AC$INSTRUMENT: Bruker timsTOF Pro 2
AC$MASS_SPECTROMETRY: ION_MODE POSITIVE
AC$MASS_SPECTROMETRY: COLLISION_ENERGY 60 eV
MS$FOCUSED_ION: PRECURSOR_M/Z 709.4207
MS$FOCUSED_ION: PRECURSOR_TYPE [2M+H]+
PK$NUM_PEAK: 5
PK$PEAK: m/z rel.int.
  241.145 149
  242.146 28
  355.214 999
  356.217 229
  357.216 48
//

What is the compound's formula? C20H26N4O2
Translate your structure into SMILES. CC(OC1CCCC1)C(=O)Nc1ccc(-c2nnc3n2CCCC3)cc1
Name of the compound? 2-(cyclopentyloxy)-N-(4-{5H,6H,7H,8H-[1,2,4]triazolo[4,3-a]pyridin-3-yl}phenyl)propanamide
